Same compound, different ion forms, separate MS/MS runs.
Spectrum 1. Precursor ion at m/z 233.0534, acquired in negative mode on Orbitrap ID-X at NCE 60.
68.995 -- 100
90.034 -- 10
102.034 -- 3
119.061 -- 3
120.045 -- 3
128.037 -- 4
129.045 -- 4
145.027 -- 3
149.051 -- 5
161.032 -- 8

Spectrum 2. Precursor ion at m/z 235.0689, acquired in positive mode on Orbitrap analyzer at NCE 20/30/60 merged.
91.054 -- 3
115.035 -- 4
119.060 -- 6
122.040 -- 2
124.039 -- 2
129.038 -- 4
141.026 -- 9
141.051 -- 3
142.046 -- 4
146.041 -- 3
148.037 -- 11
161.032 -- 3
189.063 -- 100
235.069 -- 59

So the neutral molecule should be 234.0607 from 233.0534 as [M-H]-; 234.0616 from 235.0689 as [M+H]+.
FORMULA	C9H9F3N2O2
FRAGMENTS	from the [M+H]+ precursor, 189.063 C8H8F3N2+, 161.032 C6H4F3N2+, 142.046 C7H6F2N+, 141.026 C6H3F2N2+, 119.060 C7H7N2+
SMILES	O=C(O)Cn1nc(C(F)(F)F)c2c1CCC2
